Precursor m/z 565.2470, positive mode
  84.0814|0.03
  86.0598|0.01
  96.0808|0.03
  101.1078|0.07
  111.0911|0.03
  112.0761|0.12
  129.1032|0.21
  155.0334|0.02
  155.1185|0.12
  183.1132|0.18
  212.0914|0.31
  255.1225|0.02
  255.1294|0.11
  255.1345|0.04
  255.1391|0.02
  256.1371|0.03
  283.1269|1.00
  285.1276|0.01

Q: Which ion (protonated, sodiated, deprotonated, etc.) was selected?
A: [2M+H]+
Q: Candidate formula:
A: C11H17F3N2O3
Q: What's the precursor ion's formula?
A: C22H35F6N4O6+
Q: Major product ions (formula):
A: 283.1269 C11H18F3N2O3+, 183.1132 C9H15N2O2+, 155.1185 C8H15N2O+, 129.1032 C6H13N2O+, 112.0761 C6H10NO+
Q: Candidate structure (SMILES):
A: CC1C(=O)NCCCN1C(=O)CCOCC(F)(F)F
Q: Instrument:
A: Bruker timsTOF Pro 2
Q: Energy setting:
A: stepped 20/40/60 eV
Q: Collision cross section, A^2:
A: 213.8
